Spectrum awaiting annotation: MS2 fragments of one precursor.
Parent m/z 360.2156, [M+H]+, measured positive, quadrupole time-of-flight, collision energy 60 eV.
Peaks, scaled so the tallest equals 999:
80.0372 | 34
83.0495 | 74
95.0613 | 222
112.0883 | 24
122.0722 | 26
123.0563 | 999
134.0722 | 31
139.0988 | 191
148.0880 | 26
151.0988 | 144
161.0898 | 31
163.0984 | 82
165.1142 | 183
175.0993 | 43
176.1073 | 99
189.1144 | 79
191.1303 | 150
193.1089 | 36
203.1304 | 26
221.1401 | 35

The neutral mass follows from [M+H]+ as 360.2156 - 1.0073 = 359.2083 Da.
10 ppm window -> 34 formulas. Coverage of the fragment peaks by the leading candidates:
C14H26FN7O3 +0.6 ppm, 100%
C15H30N5O3P -0.8 ppm, 100%
C17H25N7O2 +3.8 ppm, 100%
C18H34NO2PS +9.8 ppm, 99%
Tie-break: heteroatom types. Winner C17H25N7O2 (+3.8 ppm, RDBE 9); runner-up C14H26FN7O3 needs more element kinds.
The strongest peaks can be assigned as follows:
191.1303 C10H15N4+, loss of C7H11N3O2
165.1142 C8H13N4+, loss of C9H13N3O2
139.0988 C6H11N4+, loss of C11H15N3O2
123.0563 C6H7N2O+, loss of C11H19N5O
95.0613 C5H7N2+, loss of C12H19N5O2
This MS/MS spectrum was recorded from Cc1cn(C)nc1C(=O)NC1CCOCC1Nc1cc(N(C)C)ncn1, which has the formula C17H25N7O2.
